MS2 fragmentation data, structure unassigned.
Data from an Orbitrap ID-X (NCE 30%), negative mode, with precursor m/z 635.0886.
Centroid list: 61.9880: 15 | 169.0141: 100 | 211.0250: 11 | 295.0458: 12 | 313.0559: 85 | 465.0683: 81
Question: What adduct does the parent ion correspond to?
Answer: [M-H]-
Question: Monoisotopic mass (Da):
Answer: 636.0963
Question: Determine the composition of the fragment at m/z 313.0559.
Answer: C13H13O9-
Question: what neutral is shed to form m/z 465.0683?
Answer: C7H6O5
Question: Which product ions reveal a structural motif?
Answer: 169.0141 = gallate
Question: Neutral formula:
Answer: C27H24O18
Question: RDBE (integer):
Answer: 16
Question: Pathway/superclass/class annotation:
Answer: Shikimates and Phenylpropanoids > Phenolic acids (C6-C1) > Gallotannins
Question: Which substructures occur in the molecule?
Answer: ester, phenol, alcohol, glycoside, benzene ring
Question: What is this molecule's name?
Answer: 1,2,6-Trigalloylglucose
Question: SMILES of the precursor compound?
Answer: O=C(OCC1OC(OC(=O)c2cc(O)c(O)c(O)c2)C(OC(=O)c2cc(O)c(O)c(O)c2)C(O)C1O)c1cc(O)c(O)c(O)c1
